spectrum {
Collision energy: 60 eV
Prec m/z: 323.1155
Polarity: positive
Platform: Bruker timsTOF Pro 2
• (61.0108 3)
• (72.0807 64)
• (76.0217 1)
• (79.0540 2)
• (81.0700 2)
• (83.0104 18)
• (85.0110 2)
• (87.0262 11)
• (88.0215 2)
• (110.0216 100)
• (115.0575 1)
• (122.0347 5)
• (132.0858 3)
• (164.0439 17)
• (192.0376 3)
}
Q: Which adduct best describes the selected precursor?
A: [M+H]+
Q: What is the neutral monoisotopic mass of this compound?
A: 322.1075
Q: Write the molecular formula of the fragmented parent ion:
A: C12H18F3N4OS+
Q: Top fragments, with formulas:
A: 164.0439 C5H5F3N3+, 122.0347 C5H4N3O+, 87.0262 C4H7S+, 83.0104 C2H2F3+, 72.0807 C4H10N+
Q: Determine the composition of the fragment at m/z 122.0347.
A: C5H4N3O+
Q: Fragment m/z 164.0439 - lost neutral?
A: C7H13NOS
Q: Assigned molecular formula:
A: C12H17F3N4OS
Q: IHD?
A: 5
Q: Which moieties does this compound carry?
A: urea; thioether; pyrazole; trifluoromethyl
Q: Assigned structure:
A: CC1(C)CN(C(=O)Nc2cnn(CC(F)(F)F)c2)CCS1
